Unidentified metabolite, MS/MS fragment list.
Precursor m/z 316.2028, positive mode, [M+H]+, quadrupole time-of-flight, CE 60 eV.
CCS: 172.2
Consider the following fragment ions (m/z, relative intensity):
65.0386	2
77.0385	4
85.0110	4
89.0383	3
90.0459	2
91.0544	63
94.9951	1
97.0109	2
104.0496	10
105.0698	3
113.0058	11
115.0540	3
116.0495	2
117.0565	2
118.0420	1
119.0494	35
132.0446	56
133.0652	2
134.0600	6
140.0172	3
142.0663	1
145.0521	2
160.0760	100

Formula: C18H25N3O2
Name: 2-[(2R)-1-{3-[(methylamino)methyl]piperidin-1-yl}-1-oxopropan-2-yl]-2,3-dihydro-1H-isoindol-1-one
Smiles: CNCC1CCCN(C(=O)C(C)N2Cc3ccccc3C2=O)C1
